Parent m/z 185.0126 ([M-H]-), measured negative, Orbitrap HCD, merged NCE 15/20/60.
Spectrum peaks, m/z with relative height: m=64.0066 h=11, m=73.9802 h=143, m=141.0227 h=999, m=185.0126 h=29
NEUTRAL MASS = 186.0196
FORMULA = C7H7ClN2O2
SMILES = O=C(O)c1n[nH]c(C2CC2)c1Cl
